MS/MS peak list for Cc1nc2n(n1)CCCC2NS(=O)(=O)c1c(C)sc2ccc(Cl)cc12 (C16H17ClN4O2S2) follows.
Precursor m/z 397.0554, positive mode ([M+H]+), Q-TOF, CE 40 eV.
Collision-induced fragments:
136.0877 (1.00) C7H10N3+ | 180.9883 (0.24) | 196.9831 (0.23) | 244.9497 (0.04) C9H6ClO2S2+
CCS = 187.1
